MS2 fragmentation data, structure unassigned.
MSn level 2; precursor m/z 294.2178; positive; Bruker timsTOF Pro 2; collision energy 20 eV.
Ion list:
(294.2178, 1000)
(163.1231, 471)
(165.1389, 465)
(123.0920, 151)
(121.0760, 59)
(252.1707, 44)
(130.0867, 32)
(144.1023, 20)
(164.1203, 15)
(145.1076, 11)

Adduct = [M+H]+
Formula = C16H27N3O2
Rdbe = 5
Groups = alcohol, methoxy, tertiary amine, aniline nitrogen, pyridine, pyrrolidine
Smiles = COC1CC(CO)N(Cc2ccc(N(C)C(C)C)nc2)C1
Name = [(2S,4R)-4-methoxy-1-({6-[methyl(propan-2-yl)amino]pyridin-3-yl}methyl)pyrrolidin-2-yl]methanol
